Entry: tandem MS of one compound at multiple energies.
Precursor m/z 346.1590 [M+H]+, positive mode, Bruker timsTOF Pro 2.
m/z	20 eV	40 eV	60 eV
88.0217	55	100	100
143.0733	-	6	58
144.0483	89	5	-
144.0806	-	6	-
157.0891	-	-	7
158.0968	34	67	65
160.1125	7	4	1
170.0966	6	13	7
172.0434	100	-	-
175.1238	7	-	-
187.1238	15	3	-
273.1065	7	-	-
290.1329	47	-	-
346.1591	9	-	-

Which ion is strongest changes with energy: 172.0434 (C7H10NO2S+) at the low end, 88.0217 (C3H6NS+) at the high end.
Q: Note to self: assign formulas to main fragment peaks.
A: 290.1329 C15H20N3OS+; 187.1238 C12H15N2+; 172.0434 C7H10NO2S+; 158.0968 C11H12N+; 144.0483 C6H10NOS+; 143.0733 C10H9N+; 88.0217 C3H6NS+
Q: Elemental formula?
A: C18H23N3O2S
Q: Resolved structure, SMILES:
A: C1SCN(C(=O)CC)C1C(=O)NCCc1c[nH]c2cc(C)ccc12
